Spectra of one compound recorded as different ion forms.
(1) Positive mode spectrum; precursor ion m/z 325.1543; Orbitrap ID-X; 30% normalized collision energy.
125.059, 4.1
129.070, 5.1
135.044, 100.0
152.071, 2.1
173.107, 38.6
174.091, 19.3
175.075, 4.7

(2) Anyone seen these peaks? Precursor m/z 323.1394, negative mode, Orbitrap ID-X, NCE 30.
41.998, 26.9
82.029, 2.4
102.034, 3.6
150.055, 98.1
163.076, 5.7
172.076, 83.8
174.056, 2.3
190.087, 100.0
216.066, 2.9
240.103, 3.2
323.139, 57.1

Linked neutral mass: 324.1470 from 325.1543 as [M+H]+, 324.1467 from 323.1394 as [M-H]-
Formula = C19H20N2O3
Fragments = from the [M+H]+ precursor, 175.075 C11H11O2+, 174.091 C11H12NO+, 173.107 C11H13N2+, 135.044 C8H7O2+, 129.070 C10H9+
Smiles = COc1cccc(C(=O)NC2CCC(=O)NC2c2ccccc2)c1
